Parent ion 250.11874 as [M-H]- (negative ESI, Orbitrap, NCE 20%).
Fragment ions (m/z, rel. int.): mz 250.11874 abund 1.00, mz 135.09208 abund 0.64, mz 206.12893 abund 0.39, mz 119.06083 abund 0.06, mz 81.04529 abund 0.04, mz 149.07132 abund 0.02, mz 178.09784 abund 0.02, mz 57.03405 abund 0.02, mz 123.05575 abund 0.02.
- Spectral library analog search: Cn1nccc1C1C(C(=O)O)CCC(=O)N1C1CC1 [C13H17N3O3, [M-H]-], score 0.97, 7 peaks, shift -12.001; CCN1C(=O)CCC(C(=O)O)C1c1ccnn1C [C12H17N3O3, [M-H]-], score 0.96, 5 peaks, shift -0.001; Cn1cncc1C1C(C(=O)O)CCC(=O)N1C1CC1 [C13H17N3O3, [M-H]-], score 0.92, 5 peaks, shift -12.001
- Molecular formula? C12H17N3O3
- Formula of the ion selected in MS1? C12H16N3O3-
- Top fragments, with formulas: 206.12893 C11H16N3O-, 135.09208 C8H11N2-, 119.06083 C7H7N2-, 81.04529 C4H5N2-
- Which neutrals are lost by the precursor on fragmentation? CO2 (carbon dioxide) to 206.12893
- Double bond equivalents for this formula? 6
- Molecular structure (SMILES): CCN1C(=O)CCC(C(=O)O)C1c1nccn1C
